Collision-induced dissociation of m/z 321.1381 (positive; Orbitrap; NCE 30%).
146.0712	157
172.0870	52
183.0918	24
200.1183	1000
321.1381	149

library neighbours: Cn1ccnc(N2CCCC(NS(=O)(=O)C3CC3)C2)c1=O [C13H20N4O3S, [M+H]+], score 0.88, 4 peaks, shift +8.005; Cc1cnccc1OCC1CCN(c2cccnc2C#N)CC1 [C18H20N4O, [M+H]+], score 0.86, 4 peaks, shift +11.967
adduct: [M+H]+
formula: C15H20N4O2S
precursor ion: C15H21N4O2S+
smiles: Cc1ccc(C#N)c(N2CCCC(NS(=O)(=O)C3CC3)C2)n1
